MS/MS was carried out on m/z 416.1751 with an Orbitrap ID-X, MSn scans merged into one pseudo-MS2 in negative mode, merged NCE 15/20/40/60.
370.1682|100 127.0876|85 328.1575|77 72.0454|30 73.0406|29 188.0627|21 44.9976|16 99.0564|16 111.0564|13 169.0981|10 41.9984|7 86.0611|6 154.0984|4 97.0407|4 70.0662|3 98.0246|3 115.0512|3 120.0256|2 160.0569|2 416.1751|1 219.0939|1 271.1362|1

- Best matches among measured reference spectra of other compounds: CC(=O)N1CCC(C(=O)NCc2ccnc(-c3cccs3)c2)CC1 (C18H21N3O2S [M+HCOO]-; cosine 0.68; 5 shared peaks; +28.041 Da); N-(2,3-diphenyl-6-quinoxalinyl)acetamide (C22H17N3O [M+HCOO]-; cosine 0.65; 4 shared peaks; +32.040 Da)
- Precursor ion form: [M+HCOO]-
- Which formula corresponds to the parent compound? C19H22FN5O2
- For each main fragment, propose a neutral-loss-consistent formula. 370.1682 C19H21FN5O2-, 328.1575 C17H19FN5O-, 188.0627 C10H7FN3-, 127.0876 C6H11N2O-, 111.0564 C5H7N2O-, 99.0564 C4H7N2O-, 73.0406 C2H5N2O-, 72.0454 C3H6NO-
- Any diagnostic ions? 41.9984 = cyanate
- Substructures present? amide; benzene ring; piperidine; aryl fluoride
- Structural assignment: CC(=O)NCC(=O)NC1CCN(c2ccc(-c3cccc(F)c3)nn2)CC1
